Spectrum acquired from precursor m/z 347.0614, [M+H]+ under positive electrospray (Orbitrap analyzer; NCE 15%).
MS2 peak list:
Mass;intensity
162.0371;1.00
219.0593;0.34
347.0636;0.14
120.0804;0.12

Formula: C17H15ClN2O2S
Smiles: O=C(COc1ccccc1Cl)NC(=S)N1CCc2ccccc21
